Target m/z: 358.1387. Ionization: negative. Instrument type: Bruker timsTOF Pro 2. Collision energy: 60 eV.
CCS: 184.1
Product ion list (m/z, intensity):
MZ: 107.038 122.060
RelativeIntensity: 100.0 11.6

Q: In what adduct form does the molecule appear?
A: [M-H]-
Q: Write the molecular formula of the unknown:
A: C16H20F3N3O3
Q: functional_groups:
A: amide, methoxy, pyridine, piperidine, trifluoromethyl
Q: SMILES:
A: COc1cccc(CC(=O)NC2CCC(C(F)(F)F)N(C(C)=O)C2)n1
